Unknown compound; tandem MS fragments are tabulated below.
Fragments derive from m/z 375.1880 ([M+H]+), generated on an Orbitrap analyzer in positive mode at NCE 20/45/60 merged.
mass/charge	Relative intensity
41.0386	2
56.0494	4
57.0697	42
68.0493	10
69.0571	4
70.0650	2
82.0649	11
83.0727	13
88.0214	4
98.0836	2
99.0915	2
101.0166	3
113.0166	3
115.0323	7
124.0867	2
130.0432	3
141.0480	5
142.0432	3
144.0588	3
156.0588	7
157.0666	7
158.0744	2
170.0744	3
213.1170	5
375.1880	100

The [M+H]+ assignment implies a neutral mass of 375.1880 - 1.0073 = 374.1807 Da.
Exam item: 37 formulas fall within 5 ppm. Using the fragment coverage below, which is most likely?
C16H30N4O2S2 -0.8 ppm, 100%
C14H24F2N8S -1.5 ppm, 100%
C13H28F2N4O4S +2.1 ppm, 82%
C18H25F3N2O3 -2.7 ppm, 78%
C11H25F3N8OS -4.5 ppm, 100%
Explained-intensity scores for C16H30N4O2S2 and C14H24F2N8S are indistinguishable; the molecular formula is C16H30N4O2S2 (-0.8 ppm, RDBE 4).
Explained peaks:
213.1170 C9H17N4S+, loss of C7H14O2S
157.0666 C6H11N3S+, loss of C10H20NO2S
156.0588 C6H10N3S+, loss of C10H21NO2S
141.0480 C6H9N2S+, loss of C10H22N2O2S
115.0323 C4H7N2S+, loss of C12H24N2O2S
83.0727 C5H9N+, loss of C11H22N3O2S2
82.0649 C5H8N+, loss of C11H23N3O2S2
68.0493 C4H6N+, loss of C12H25N3O2S2
57.0697 C4H9+, loss of C12H22N4O2S2; butyl cation
Q: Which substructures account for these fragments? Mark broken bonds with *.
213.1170 *N1CCCN(c2nc(CC)ns2)CC1
115.0323 *c1nc(CC)ns1
57.0697 *C(C)(C)C
Our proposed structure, CCc1nsc(N2CCCN(S(=O)(=O)CCCC(C)(C)C)CC2)n1, matches the formula C16H30N4O2S2.
